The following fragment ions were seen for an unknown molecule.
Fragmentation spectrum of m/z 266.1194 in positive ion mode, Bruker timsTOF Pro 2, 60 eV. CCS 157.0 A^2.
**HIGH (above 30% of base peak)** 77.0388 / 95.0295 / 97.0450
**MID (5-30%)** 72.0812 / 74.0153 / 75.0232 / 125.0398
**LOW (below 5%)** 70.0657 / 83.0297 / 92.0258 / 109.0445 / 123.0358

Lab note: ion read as [M+H-NH3]+, so M = 266.1194 + 16.0193 = 282.1387 Da.
Of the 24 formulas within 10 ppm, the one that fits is C14H19FN2O3 (+2.5 ppm, RDBE 6).
Top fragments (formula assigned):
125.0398 C7H6FO+, loss of C7H11NO2
97.0450 C6H6F+, loss of C8H11NO3
95.0295 C6H4F+, loss of C8H13NO3
77.0388 C6H5+, loss of C8H12FNO3; phenyl
75.0232 C6H3+, loss of C8H14FNO3
Final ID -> C(CC(=O)NCC(C)(C)C(N)=O)Oc1ccccc1F | C14H19FN2O3
